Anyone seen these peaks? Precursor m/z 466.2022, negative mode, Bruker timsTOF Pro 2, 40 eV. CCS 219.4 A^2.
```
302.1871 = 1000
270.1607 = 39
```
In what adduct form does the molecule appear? [M+HCOO]-
What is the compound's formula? C21H31N3O4S
Annotate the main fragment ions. 302.1871 C17H24N3O2-, 270.1607 C16H20N3O-
Calc. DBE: 8
Which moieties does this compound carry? amide, sulfone, methoxy, benzene ring, imidazole
Predicted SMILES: CCC(CC)N(CCOC)C(=O)c1ccc2c(c1)nc(C)n2C1CCS(=O)(=O)C1
